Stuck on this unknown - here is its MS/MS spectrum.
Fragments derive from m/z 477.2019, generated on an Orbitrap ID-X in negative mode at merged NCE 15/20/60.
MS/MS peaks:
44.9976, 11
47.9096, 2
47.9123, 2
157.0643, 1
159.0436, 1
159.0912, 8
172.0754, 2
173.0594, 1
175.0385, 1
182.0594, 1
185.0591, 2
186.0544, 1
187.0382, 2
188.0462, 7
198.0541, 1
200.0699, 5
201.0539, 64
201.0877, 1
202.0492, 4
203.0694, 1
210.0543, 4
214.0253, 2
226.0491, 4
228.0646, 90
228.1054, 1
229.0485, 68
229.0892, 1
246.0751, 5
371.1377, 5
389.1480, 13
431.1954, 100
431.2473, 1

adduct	[M+HCOO]-
neutral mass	432.2049
precursor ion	C27H29N2O6-
fragments	431.1954 C26H27N2O4-, 228.0646 C13H10NO3-, 201.0539 C12H9O3-
neutral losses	CH2O2 (formic acid from the adduct) to 431.1954
formula	C26H28N2O4
rdbe	14
class	Phenylpropanoids and polyketides / Coumarins and derivatives
groups	amide, benzene ring, indole
smiles	Cc1cc(=O)oc2cc(OC(C)C)c(CCC(=O)NCCc3c[nH]c4ccccc34)cc12
